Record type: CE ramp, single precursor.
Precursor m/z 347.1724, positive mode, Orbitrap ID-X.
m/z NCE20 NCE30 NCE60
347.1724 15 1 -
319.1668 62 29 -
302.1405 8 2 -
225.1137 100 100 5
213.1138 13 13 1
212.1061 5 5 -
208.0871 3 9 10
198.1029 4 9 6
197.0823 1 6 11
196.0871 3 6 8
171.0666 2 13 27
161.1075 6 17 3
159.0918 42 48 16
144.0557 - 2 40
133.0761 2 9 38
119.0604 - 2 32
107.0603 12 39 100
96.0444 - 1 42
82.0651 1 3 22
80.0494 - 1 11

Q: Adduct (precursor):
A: [M+H]+
Q: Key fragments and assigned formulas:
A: 161.1075 C10H13N2+; 159.0918 C10H11N2+; 133.0761 C8H9N2+; 119.0604 C7H7N2+; 107.0603 C6H7N2+; 82.0651 C5H8N+; 80.0494 C5H6N+
Q: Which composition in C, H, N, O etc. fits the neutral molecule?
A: C18H18N8
Q: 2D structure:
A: c1ccc(NCC2CCN(c3nc4ccccc4n4nnnc34)C2)nc1
